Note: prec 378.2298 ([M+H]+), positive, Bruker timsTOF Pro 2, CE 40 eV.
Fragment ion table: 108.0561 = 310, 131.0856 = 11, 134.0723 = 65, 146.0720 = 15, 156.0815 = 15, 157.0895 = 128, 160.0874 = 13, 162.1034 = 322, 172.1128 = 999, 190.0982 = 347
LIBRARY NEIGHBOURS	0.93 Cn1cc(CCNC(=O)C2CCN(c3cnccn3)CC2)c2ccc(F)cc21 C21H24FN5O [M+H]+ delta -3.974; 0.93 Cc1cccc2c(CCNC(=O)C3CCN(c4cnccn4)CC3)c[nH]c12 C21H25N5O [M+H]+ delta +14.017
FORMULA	C22H27N5O
GROUPS	amide; benzene ring; indole; piperidine
SMILES	Cc1ccc2c(CCNC(=O)C3CCN(c4cnccn4)CC3)cn(C)c2c1
